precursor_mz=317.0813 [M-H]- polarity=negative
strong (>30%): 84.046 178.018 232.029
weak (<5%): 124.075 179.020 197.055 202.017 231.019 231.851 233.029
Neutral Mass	318.0884
Formula	C15H15ClN4O2
Fragments	232.029 C11H7ClN3O-, 202.017 C10H5ClN3-, 178.018 C8H5ClN3-, 84.046 C4H6NO-
Smiles	O=C(CCN1CCCC1=O)Nc1ccc2cc(Cl)cnc2n1
Instrument	Bruker timsTOF Pro 2
Collision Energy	40 eV
Ccs	175.3
